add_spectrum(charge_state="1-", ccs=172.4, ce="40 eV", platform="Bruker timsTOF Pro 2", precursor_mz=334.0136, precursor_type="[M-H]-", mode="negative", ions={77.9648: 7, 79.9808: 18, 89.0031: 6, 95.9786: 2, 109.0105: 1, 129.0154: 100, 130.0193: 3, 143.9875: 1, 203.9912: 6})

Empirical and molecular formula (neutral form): C11H11F2N3O3S2
Substructures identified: sulfonamide, benzene ring, thiazole, aryl fluoride
Please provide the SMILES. NS(=O)(=O)c1cnc(NCCOc2ccc(F)c(F)c2)s1
Name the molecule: 2-{[2-(3,4-difluorophenoxy)ethyl]amino}-1,3-thiazole-5-sulfonamide
